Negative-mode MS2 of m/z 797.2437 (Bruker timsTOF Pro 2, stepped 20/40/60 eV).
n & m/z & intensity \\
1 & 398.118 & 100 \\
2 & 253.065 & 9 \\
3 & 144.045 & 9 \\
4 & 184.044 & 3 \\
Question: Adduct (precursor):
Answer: [2M-H]-
Question: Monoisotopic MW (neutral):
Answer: 399.1253
Question: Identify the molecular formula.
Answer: C20H21N3O4S
Question: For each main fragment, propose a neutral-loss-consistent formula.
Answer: 398.118 C20H20N3O4S-, 253.065 C11H13N2O3S-
Question: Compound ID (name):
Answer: N-{1-[4-(dimethylsulfamoyl)phenyl]ethyl}-2-hydroxyquinoline-4-carboxamide
Question: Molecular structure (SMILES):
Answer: CC(NC(=O)c1cc(O)nc2ccccc12)c1ccc(S(=O)(=O)N(C)C)cc1
